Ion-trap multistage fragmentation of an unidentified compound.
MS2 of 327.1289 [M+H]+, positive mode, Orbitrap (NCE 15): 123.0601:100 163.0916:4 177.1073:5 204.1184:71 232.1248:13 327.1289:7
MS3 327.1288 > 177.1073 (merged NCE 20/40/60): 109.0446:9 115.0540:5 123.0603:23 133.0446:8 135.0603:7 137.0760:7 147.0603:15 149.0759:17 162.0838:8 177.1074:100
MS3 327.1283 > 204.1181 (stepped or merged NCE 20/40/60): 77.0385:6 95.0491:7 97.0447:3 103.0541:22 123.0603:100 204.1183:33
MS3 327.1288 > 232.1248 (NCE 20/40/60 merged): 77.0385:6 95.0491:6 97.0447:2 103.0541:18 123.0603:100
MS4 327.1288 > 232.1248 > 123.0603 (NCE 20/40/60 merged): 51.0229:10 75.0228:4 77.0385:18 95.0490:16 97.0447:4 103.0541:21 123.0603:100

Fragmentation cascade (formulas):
C14H20FN4O2S+ -(CH5NO2S)-> C13H15FN3+ -(C5H7N3)-> C8H8F+
Q: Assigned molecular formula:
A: C14H19FN4O2S
Q: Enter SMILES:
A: Cc1cc(F)ccc1Cn1cc(C(C)(C)NS(C)(=O)=O)nn1
